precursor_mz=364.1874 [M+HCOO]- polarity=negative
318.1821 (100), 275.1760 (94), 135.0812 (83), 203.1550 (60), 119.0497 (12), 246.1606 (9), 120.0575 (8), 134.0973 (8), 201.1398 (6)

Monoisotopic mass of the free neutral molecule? 319.1896
Deduce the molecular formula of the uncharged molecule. C17H25N3O3
State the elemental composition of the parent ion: C18H26N3O5-
Assign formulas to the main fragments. 318.1821 C17H24N3O3-, 275.1760 C16H23N2O2-, 203.1550 C13H19N2-, 135.0812 C9H11O-, 119.0497 C8H7O-
What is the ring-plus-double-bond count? 7
Identify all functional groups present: amide, urea, benzene ring, pyrrolidine
Tentative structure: CC(Oc1cccc(C(C)C)c1)C(=O)NC1CCN(C(N)=O)C1
MS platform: Bruker timsTOF Pro 2
Energy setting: stepped 20/40/60 eV
CCS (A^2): 187.1
